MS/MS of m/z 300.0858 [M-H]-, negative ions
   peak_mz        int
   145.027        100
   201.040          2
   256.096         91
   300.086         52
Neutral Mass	301.0926
Formula	C14H14F3NO3
Neutral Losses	CO2 (carbon dioxide) to 256.096
Smiles	O=C(O)C1CCCN(C(=O)c2ccc(C(F)(F)F)cc2)C1
Instrument	Bruker timsTOF Pro 2
Collision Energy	stepped 20/40/60 eV
Ccs	166.3
